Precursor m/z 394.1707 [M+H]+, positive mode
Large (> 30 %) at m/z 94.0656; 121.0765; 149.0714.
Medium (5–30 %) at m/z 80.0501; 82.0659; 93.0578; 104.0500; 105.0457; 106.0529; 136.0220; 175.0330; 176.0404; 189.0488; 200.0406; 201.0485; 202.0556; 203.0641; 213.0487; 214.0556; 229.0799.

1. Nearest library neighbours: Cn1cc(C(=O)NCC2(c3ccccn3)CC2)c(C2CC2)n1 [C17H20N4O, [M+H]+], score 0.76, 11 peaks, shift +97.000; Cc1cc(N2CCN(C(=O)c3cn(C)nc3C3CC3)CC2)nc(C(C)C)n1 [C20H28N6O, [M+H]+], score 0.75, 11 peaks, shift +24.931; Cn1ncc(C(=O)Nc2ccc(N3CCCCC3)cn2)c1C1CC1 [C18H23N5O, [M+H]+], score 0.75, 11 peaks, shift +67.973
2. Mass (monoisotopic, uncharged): 393.1623
3. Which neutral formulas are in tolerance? C21H23N5OS (+2.8 ppm), C18H19N9O2 (-7.0 ppm), C13H30ClF2N5S2 (+8.9 ppm); 101 CHNOPSFCl formulas within 10 ppm
4. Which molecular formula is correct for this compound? C21H23N5OS
5. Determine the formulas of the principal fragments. 189.0488 C10H9N2S+, 149.0714 C8H9N2O+, 136.0220 C7H6NS+, 121.0765 C7H9N2+, 105.0457 C6H5N2+, 104.0500 C7H6N+, 94.0656 C6H8N+, 80.0501 C5H6N+
6. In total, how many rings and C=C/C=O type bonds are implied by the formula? 13
7. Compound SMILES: Cn1ncc(C(=O)N2CCC(c3nc(-c4ccncc4)cs3)CC2)c1C1CC1
8. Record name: 4-{2-[1-(5-cyclopropyl-1-methyl-1H-pyrazole-4-carbonyl)piperidin-4-yl]-1,3-thiazol-4-yl}pyridine
9. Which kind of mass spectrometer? Bruker timsTOF Pro 2
10. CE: 60 eV
11. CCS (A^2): 197.5
